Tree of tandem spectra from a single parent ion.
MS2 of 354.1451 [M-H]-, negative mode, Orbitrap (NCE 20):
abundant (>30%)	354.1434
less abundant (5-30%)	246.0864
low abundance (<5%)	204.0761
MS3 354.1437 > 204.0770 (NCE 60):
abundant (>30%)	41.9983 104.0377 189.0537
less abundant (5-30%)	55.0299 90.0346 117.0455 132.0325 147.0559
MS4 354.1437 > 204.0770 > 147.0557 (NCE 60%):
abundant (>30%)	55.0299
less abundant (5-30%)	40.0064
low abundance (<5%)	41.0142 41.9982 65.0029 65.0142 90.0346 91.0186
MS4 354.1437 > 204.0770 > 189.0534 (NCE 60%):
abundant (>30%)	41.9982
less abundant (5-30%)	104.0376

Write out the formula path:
C19H20N3O4- -(C9H10O2)-> C10H10N3O2- -(C2H3NO)-> C8H7N2O-
C19H20N3O4- -(C9H10O2)-> C10H10N3O2- -(CH3)-> C9H7N3O2-
Formula: C19H21N3O4
Smiles: COc1ccc(C2=C(C(C)=O)C(C)Nc3c2c(=O)n(C)c(=O)n3C)cc1
